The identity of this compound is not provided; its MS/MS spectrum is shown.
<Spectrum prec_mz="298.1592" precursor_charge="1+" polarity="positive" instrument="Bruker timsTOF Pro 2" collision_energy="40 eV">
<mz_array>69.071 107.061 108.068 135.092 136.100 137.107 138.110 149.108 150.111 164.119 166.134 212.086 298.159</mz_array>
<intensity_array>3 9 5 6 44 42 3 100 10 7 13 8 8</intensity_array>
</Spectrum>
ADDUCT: [M+H]+
FORMULA: C14H23N3O2S
SMILES: CC1CC1(C)S(=O)(=O)NCCc1cn2c(n1)CCCC2
